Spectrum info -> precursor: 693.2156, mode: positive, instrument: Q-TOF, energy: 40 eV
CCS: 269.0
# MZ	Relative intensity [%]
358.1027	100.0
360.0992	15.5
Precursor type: [2M+Na]+. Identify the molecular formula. C16H21N3OS2.
